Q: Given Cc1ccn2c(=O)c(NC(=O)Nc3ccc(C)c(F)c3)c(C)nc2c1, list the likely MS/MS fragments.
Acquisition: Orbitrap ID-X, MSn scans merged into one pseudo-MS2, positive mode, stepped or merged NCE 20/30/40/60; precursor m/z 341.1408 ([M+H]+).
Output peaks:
strong (>30%): 110.0600 190.0974 [C10H12N3O+] 216.0769 [C11H10N3O2+] 341.1403 [C18H18FN4O2+]
medium (5-30%): 65.0385 92.0494 [C6H6N+] 133.0760 [C8H9N2+] 135.0916 145.0760 [C9H9N2+] 160.0869 [C9H10N3+] 162.1025 [C9H12N3+] 188.0818 [C10H10N3O+]
weak (<5%): 135.0553 [C7H7N2O+] 146.0838 [C9H10N2+] 147.0790 [C8H9N3+]
